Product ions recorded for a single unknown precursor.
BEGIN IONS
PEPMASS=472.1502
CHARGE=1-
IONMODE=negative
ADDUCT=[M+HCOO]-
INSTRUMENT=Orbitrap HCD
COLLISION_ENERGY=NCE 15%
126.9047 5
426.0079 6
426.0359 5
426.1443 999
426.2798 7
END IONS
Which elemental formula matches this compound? C18H23F6N3S. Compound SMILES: CN(C)C1CCCCC1NC(=S)NCc1cc(C(F)(F)F)cc(C(F)(F)F)c1.
